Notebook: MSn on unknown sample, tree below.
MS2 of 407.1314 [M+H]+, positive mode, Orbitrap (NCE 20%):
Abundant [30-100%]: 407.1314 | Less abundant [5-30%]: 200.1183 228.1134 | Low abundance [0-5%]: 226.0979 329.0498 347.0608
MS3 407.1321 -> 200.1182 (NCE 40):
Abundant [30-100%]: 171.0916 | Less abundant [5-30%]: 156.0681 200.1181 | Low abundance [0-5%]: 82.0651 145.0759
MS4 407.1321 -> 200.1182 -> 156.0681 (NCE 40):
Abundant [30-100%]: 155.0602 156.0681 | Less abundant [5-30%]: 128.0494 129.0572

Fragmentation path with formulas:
C22H17F2N4O2+ -(C10H3F2NO2)-> C12H14N3+ -(C2H6N)-> C10H8N2+
Which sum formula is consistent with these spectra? C22H16F2N4O2. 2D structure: c1cnc2[nH]cc(C3=CCN(C(=O)C(=O)Nc4c(F)cc(C#C)cc4F)CC3)c2c1.
